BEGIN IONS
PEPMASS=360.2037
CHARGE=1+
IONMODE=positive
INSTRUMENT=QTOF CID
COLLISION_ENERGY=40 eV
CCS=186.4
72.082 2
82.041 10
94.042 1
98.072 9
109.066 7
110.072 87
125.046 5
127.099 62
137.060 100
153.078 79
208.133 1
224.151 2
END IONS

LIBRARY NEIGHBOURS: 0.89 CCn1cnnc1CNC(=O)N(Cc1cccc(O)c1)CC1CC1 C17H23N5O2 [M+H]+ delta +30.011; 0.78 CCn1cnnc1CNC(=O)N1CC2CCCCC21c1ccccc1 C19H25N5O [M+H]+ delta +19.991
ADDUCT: [M+H]+
NEUTRAL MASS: 359.1957
CANDIDATE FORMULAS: C18H25N5O3 (+1.9 ppm), C16H22FN9 (-5.0 ppm), C11H30FN7OS2 (+7.5 ppm); 39 CHNOPSFCl formulas within 10 ppm
FORMULA: C18H25N5O3
FRAGMENTS: 153.078 C6H9N4O+; 137.060 C8H9O2+; 110.072 C5H8N3+
SMILES: CCn1ncnc1CNC(=O)N1Cc2ccc(OC)cc2OC(C)(C)C1
